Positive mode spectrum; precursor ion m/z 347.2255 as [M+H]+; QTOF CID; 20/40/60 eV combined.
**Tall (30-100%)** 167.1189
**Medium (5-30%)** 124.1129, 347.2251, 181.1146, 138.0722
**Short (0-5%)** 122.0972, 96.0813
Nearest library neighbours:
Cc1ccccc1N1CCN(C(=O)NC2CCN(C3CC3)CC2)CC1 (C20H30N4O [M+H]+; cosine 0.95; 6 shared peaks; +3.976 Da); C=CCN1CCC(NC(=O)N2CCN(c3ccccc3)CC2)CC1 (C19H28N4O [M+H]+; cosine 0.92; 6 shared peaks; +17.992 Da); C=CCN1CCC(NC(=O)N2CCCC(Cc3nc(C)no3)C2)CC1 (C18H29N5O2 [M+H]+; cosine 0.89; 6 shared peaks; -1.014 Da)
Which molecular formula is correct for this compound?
C19H27FN4O
Deduce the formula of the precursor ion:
C19H28FN4O+
Fragment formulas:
181.1146 C10H14FN2+, 167.1189 C9H15N2O+, 138.0722 C8H9FN+, 124.1129 C8H14N+
Suggested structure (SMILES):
O=C(NC1CCN(C2CC2)CC1)N1CCN(c2ccccc2F)CC1
